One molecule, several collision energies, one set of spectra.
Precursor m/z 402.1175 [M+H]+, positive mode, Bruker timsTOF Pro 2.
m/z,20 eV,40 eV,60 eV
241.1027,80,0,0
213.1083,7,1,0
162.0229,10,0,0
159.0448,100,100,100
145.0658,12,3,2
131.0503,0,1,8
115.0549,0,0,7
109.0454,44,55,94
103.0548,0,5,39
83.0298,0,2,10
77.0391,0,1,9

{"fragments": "109.0454 C7H6F+", "formula": "C21H20FNO4S", "smiles": "c1ccc2oc(C(=O)N(Cc3cccc(F)c3)C3CCS(=O)(=O)C3)c(C)c2c1"}
